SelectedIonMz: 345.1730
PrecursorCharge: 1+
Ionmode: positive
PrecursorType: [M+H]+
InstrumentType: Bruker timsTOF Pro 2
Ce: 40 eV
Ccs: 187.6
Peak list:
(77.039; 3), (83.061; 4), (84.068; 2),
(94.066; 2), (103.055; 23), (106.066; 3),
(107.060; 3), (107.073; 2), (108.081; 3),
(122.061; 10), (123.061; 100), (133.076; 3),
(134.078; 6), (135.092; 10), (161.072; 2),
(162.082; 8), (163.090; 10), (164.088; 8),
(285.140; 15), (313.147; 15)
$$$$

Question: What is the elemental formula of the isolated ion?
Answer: C18H22FN4O2+
Question: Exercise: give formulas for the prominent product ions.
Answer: 313.147 C17H18FN4O+, 164.088 C10H11FN+, 133.076 C8H9N2+, 123.061 C8H8F+, 83.061 C4H7N2+
Question: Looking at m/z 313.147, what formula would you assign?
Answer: C17H18FN4O+
Question: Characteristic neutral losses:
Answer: CH4O (methanol) to 313.147
Question: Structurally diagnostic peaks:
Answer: 77.039 = phenyl
Question: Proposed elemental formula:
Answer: C18H21FN4O2
Question: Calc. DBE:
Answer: 10
Question: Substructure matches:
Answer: ester; methoxy; tertiary amine; benzene ring; piperazine; aryl fluoride
Question: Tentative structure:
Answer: C1CN(C(C)c2cccc(F)c2)CCN1c1ccc(C(=O)OC)nn1
Question: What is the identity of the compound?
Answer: methyl 6-{4-[1-(3-fluorophenyl)ethyl]piperazin-1-yl}pyridazine-3-carboxylate
